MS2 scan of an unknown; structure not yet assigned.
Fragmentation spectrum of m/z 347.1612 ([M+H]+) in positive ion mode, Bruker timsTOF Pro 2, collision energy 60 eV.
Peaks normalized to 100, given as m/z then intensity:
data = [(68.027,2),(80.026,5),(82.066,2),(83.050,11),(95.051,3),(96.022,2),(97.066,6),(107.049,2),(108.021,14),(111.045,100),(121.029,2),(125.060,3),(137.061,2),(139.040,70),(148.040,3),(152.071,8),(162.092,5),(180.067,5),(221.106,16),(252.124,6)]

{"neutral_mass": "346.1529", "precursor_ion": "C18H23N2O5+", "fragments": "139.040 C7H7O3+, 111.045 C6H7O2+, 108.021 C6H4O2+", "formula": "C18H22N2O5", "rdbe": "9", "groups": "amide, methoxy, pyridine, pyrrolidine, furan", "smiles": "COCc1ccc(C(=O)N2CC(OC)CC2COc2cccnc2)o1"}
